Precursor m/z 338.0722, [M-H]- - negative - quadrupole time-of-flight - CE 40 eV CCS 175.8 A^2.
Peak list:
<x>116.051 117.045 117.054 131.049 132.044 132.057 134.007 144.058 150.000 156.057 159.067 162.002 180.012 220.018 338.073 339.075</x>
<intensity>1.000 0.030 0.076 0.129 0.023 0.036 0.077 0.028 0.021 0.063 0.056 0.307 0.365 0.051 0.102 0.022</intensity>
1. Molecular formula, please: C16H13N5O2S
2. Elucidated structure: Cc1ccc(C#N)cc1S(=O)(=O)Nc1ncn(-c2ccccc2)n1
